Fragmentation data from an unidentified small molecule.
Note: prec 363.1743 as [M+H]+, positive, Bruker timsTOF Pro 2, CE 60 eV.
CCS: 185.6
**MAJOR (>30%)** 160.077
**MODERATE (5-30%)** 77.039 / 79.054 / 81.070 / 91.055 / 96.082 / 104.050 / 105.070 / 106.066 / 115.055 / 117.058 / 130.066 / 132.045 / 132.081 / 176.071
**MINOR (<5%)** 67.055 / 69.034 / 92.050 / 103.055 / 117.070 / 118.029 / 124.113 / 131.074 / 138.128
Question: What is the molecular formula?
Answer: C19H26N2O3S
Question: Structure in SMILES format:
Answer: C1CCC2CC(C)N(S(=O)(=O)c3ccc(N4CCCC4=O)cc3)C2C1
